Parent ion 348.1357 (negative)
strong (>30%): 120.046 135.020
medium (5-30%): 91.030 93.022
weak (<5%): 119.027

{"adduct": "[M-H]-", "formula": "C20H19N3O3", "fragments": "135.020 C6H3N2O2-, 93.022 C5H3NO-, 91.030 C5H3N2-", "smiles": "CC(NC(=O)c1ccc(O)nc1)c1ccc(OCc2cccnc2)cc1", "name": "6-hydroxy-N-(1-{4-[(pyridin-3-yl)methoxy]phenyl}ethyl)pyridine-3-carboxamide", "instrument": "Bruker timsTOF Pro 2", "collision_energy": "60 eV", "ccs": "190.3"}
